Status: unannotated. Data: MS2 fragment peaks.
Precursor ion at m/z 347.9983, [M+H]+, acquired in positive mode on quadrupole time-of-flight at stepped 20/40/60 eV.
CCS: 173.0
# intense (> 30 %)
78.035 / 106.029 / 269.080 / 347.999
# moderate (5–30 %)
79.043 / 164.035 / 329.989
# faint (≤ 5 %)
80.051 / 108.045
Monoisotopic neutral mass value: 346.9906
Parent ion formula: C14H11BrN3O3+
Write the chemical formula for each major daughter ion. 329.989 C14H9BrN3O2+; 269.080 C14H11N3O3+; 106.029 C6H4NO+; 79.043 C5H5N+; 78.035 C5H4N+
Assign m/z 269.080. C14H11N3O3+
What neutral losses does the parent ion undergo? H2O (water) to 329.989; Br (a bromine radical) to 269.080
Neutral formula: C14H10BrN3O3
Rings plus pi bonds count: 11
Identify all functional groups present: amide, lactam, benzene ring, pyridine, aryl bromide
Structure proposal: O=C(Nc1cc2c(cc1Br)NC(=O)CO2)c1ccccn1
Which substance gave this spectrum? N-(6-bromo-3-oxo-3,4-dihydro-2H-1,4-benzoxazin-7-yl)pyridine-2-carboxamide
